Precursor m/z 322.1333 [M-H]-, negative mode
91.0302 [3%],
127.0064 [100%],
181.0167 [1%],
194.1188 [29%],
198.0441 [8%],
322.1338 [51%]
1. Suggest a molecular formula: C16H22ClN3O2
2. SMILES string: CC(NC(=O)CC1CCCCC1)C(=O)Nc1ncccc1Cl
3. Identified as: N-(3-chloropyridin-2-yl)-2-(2-cyclohexylacetamido)propanamide
4. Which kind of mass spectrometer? Bruker timsTOF Pro 2
5. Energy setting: 20 eV
6. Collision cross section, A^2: 183.3
